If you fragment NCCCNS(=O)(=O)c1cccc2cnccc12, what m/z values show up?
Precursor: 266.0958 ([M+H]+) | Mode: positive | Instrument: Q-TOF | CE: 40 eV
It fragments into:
Big peaks (above 30% of base peak): 129.058 [C9H7N+] 128.050 [C9H6N+]
Mid-size peaks (5-30%): 209.039 [C9H9N2O2S+] 156.057 146.061 144.045 101.039
Small peaks (below 5%): 192.012 [C9H6NO2S+] 116.050
